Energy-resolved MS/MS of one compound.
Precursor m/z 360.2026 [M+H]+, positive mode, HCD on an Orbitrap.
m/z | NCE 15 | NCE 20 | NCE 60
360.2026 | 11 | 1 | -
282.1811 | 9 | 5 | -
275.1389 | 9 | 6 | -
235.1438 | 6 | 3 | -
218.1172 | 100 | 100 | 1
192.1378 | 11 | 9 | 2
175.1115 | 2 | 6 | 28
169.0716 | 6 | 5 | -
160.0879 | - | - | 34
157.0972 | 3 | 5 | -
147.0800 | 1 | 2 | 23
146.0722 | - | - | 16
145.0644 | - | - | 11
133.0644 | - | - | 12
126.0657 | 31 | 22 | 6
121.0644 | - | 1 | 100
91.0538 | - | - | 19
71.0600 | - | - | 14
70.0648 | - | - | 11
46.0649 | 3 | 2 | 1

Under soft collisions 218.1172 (C13H16NO2+) leads; under hard collisions 121.0644 (C8H9O+) leads.
Question: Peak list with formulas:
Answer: 218.1172 C13H16NO2+, 192.1378 C12H18NO+, 175.1115 C12H15O+, 147.0800 C10H11O+, 145.0644 C10H9O+, 133.0644 C9H9O+, 126.0657 C5H8N3O+, 121.0644 C8H9O+
Question: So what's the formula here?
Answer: C18H25N5O3
Question: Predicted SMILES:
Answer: COc1cccc(C2CCN(C(=O)NCc3nc(N(C)C)no3)CC2)c1
